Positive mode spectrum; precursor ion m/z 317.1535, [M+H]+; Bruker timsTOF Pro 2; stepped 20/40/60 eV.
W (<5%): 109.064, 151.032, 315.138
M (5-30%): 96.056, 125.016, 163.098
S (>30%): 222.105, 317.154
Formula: C17H21ClN4
Smiles: CC1(c2cccc(Cl)c2)CCN(Cc2nccc(N)n2)CC1
